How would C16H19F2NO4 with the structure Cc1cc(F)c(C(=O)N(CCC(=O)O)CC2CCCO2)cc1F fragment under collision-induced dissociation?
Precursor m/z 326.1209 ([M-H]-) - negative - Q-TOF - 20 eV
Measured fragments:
Big peaks (30-100%): 127.036; 254.100
Mid-size peaks (5-30%): 326.124
Small peaks (0-5%): 107.030
